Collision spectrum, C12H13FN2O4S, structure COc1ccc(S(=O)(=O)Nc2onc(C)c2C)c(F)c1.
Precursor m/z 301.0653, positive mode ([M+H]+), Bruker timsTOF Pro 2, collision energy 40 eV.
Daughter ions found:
[
189.003; I=89 = C7H6FO3S+
141.036; I=1000
125.041; I=172 = C7H6FO+
113.041; I=117 = C6H6FO+
112.064; I=111 = C5H8N2O+
110.017; I=206 = C6H3FO+
95.030; I=192 = C6H4F+
77.040; I=65
]
